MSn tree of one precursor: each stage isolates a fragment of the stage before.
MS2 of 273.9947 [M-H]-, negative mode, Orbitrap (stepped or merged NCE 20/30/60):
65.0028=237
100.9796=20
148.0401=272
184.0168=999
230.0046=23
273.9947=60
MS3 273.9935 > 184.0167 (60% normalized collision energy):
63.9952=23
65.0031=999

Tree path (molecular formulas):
C10H9ClNO4S- -(C2H2O2S)-> C8H7ClNO2-
Identify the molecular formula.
C10H10ClNO4S
Molecular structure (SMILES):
O=C(NC1(C(=O)O)CCSC1)c1ccc(Cl)o1
